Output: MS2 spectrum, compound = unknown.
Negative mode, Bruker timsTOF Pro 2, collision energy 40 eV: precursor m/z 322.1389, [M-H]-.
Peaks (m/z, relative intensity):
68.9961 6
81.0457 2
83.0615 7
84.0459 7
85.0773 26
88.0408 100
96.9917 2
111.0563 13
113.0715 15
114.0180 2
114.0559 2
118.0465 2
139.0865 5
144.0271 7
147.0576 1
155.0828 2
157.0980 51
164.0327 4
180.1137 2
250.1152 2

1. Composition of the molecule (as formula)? C13H20F3N3O3
2. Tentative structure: CC(O)C(=O)N1CCN(C(=O)NC(C2CC2)C(F)(F)F)CC1
3. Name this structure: N-(1-cyclopropyl-2,2,2-trifluoroethyl)-4-(2-hydroxypropanoyl)piperazine-1-carboxamide
